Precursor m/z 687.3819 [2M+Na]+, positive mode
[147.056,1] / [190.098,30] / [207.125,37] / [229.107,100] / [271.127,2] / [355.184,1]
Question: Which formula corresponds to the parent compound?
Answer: C16H24N6O2
Question: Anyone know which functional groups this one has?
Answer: amide; tertiary amine; piperidine; pyrazole
Question: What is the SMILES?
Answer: CCCCc1nc(CN2CCCC(c3cc(C(N)=O)[nH]n3)C2)no1
Question: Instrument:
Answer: Bruker timsTOF Pro 2
Question: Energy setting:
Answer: 60 eV
Question: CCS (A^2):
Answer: 253.2
